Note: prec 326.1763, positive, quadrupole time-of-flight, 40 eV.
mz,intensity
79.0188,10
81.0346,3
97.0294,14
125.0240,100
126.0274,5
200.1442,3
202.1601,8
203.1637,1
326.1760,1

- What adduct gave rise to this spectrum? [M+H]+
- What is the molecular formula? C20H23NO3
- Which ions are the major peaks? 125.0240 C6H5O3+, 97.0294 C5H5O2+, 79.0188 C5H3O+
- Loss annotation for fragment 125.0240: C14H19N
- Resolved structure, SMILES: O=C(O)c1ccc(CN2CCC3(CCc4ccccc4C3)CC2)o1
